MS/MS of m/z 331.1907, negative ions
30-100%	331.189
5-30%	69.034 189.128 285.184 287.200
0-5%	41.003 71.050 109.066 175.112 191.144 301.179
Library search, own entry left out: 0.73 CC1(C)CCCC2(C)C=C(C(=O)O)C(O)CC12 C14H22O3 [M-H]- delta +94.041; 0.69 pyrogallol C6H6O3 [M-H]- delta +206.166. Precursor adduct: [M-H]-. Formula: C20H28O4. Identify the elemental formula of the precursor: C20H27O4-. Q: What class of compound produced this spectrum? Prenol lipids / Diterpenoids. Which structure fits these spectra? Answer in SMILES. CC1CC(O)C2(C)C(C(=O)O)=CCCC2C1(C)CCc1ccoc1. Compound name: 5-[2-(FURAN-3-YL)ETHYL]-8-HYDROXY-5,6,8A-TRIMETHYL-3,4,4A,6,7,8-HEXAHYDRONAPHTHALENE-1-CARBOXYLIC ACID. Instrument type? Orbitrap ID-X, MSn scans merged into one pseudo-MS2. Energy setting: NCE 20/40/45/60 merged.
